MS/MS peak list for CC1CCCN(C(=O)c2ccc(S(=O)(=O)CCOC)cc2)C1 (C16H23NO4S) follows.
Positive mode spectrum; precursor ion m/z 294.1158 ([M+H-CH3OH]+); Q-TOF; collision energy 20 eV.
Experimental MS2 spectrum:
MINOR (≤ 5 %):
276.1051 [C15H18NO2S+] 192.0490 [C10H10NOS+]
INTERMEDIATE (5–30 %):
294.1163 [C15H20NO3S+] 137.0235
DOMINANT (> 30 %):
86.0969 [C5H12N+] 135.0273 248.1110 [C14H18NOS+] 132.1028
